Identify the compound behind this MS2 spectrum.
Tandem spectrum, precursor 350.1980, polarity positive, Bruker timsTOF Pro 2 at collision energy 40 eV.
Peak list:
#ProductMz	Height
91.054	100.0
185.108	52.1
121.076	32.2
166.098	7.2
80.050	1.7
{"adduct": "[M+H]+", "neutral_mass": "349.1903", "fragments": "185.108 C12H13N2+; 166.098 C8H12N3O+; 121.076 C7H9N2+; 91.054 C7H7+", "diagnostic_ions": "91.054 = benzyl/tropylium", "formula": "C20H23N5O", "smiles": "CC(NC(=O)N(C)Cc1ccncc1)c1cnn(Cc2ccccc2)c1"}
